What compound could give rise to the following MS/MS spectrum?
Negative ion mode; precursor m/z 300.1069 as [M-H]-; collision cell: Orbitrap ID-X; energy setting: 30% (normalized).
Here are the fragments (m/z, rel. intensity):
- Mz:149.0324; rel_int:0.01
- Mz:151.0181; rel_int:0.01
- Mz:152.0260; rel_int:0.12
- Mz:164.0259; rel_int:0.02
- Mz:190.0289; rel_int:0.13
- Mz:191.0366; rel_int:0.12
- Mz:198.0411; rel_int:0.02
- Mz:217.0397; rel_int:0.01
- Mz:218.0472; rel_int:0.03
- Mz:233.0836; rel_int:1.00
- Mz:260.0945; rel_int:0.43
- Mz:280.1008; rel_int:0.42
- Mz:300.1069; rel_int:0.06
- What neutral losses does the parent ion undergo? FH (hydrogen fluoride) to 280.1008
- what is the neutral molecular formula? C12H14F3N5O
- Best-matching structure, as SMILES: Cc1[nH]nc(C(F)(F)F)c1C(=O)Nc1cnn(C(C)C)c1
